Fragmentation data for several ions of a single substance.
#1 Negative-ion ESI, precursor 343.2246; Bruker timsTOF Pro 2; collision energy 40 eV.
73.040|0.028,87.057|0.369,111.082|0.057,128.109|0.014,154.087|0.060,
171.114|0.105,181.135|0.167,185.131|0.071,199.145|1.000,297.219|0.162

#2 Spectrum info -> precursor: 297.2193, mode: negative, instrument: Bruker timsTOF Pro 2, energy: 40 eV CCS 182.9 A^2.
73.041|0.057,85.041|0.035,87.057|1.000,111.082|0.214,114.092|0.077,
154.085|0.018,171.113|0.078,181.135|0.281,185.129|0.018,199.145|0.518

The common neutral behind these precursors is 298.2264 from 343.2246 as [M+HCOO]-; 298.2266 from 297.2193 as [M-H]-.
Q: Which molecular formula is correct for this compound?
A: C16H30N2O3
Q: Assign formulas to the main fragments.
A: from the [M+HCOO]- precursor, 297.219 C16H29N2O3-, 199.145 C10H19N2O2-, 181.135 C10H17N2O-, 171.114 C8H15N2O2-, 87.057 C3H7N2O-
Q: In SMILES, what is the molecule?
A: CC(C)CCC(=O)NCC(=O)NCC1(O)CCCCCC1
